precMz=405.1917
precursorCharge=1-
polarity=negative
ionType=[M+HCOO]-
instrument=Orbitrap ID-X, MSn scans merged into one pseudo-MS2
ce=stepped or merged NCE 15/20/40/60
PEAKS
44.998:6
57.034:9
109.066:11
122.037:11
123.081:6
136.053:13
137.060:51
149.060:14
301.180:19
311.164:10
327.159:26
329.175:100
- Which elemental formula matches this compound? C21H28O5
- Biosynthetic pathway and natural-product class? Terpenoids > Steroids
- Groups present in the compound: ketone, alcohol, steroid-type tetracycle
- Resolved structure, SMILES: CC12CCC(=O)C=C1CCC1C2C(=O)CC2(C)C1CCC2(O)C(=O)CO
- Identified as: cortisone
- Family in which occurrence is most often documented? Hominidae
